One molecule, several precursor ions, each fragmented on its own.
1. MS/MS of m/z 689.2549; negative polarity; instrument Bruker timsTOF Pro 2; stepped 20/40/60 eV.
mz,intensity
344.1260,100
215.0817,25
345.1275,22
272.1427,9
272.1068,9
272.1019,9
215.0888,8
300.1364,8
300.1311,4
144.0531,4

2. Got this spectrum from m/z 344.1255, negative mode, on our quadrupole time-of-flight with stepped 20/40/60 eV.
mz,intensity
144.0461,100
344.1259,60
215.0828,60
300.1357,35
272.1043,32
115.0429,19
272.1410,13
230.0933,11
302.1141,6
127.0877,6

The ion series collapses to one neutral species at 345.1311 from 689.2549 as [2M-H]-, 345.1328 from 344.1255 as [M-H]-.
1. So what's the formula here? C17H19N3O5
2. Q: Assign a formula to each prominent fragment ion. from the [M-H]- precursor, 300.1357 C16H18N3O3-; 272.1043 C14H14N3O3-; 215.0828 C12H11N2O2-; 144.0461 C9H6NO-; 115.0429 C8H5N-
3. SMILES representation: CC(=O)NCCN(C(=O)c1ccc(-c2cnco2)cc1)C(C)C(=O)O
4. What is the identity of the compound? 2-[N-(2-acetamidoethyl)-1-[4-(1,3-oxazol-5-yl)phenyl]formamido]propanoic acid
